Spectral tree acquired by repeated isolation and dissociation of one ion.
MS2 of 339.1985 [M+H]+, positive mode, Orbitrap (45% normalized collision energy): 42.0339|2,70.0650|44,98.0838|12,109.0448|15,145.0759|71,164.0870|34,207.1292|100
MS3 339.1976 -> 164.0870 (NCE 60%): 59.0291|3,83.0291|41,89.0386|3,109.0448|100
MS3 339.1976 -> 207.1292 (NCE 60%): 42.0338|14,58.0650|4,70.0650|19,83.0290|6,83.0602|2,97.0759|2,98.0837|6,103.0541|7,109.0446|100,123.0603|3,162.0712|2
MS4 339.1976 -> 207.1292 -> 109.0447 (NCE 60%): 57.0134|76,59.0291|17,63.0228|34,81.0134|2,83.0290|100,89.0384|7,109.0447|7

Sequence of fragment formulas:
C20H24FN4+ -(C10H13N3)-> C10H11FN+
C20H24FN4+ -(C8H8N2)-> C12H16FN2+ -(C5H10N2)-> C7H6F+
1. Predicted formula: C20H23FN4
2. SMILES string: Cn1c(CN2CCN(Cc3cccc(F)c3)CC2)nc2ccccc21
